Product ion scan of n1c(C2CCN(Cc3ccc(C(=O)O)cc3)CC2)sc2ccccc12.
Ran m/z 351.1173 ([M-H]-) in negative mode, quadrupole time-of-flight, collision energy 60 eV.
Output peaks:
80.981 5
106.996 100
116.051 3
123.016 3
134.007 13
148.023 4
215.065 6
